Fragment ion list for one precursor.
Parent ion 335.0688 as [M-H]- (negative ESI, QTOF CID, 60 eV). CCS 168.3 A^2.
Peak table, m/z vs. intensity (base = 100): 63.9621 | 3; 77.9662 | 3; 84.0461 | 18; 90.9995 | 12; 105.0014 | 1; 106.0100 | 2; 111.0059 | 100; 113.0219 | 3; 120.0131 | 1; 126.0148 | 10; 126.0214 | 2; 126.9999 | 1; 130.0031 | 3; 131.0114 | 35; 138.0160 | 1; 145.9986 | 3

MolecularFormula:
C13H15F3N2O3S
Structure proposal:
CC(CN1CCCC1=O)NS(=O)(=O)c1cc(F)c(F)cc1F
